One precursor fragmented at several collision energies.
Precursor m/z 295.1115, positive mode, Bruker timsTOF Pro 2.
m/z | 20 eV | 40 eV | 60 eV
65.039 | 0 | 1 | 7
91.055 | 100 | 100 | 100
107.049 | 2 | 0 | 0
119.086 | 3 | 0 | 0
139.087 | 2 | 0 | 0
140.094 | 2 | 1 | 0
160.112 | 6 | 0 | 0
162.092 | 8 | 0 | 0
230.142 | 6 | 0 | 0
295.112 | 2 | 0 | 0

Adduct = [M+H]+
Fragments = 91.055 C7H7+
Formula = C14H18N2O3S
Name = 5-(1-phenylmethanesulfonylethyl)-3-(propan-2-yl)-1,2,4-oxadiazole
Smiles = CC(C)c1noc(C(C)S(=O)(=O)Cc2ccccc2)n1
